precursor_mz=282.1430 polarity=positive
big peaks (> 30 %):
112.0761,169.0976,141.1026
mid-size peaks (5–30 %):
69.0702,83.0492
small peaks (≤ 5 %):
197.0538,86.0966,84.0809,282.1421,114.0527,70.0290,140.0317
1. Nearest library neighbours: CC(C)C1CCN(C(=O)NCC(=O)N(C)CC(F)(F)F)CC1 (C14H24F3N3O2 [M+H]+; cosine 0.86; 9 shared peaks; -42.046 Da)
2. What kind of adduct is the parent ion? [M+H]+
3. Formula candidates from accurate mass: C12H22F2NO2P (+0.4 ppm), C11H18F3N3O2 (+2.2 ppm), C13H19N3O4 (-6.5 ppm); 13 CHNOPSFCl formulas within 10 ppm
4. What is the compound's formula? C11H18F3N3O2
5. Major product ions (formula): 169.0976 C8H13N2O2+; 141.1026 C7H13N2O+; 112.0761 C6H10NO+
6. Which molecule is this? N-methyl-2-[(3-methylpyrrolidine-1-carbonyl)amino]-N-(2,2,2-trifluoroethyl)acetamide
7. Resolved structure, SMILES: CC1CCN(C(=O)NCC(=O)N(C)CC(F)(F)F)C1
8. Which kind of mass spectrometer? Bruker timsTOF Pro 2
9. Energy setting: 20/40/60 eV combined
10. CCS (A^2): 159.8
